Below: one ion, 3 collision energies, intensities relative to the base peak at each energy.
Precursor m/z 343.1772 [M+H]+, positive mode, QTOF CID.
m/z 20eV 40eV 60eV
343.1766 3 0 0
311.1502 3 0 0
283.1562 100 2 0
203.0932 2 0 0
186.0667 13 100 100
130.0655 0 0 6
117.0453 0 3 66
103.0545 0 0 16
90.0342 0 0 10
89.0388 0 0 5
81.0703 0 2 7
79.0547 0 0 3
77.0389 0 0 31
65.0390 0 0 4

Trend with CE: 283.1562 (C16H19N4O+) dominant early, 186.0667 (C10H8N3O+) dominant late.
Question: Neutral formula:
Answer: C18H22N4O3
Question: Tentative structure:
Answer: COC(=O)C1(NC(=O)c2nn(-c3ccccc3)nc2C)CCCCC1
Question: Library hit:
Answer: methyl 1-(5-methyl-2-phenyl-2H-1,2,3-triazole-4-amido)cyclohexane-1-carboxylate
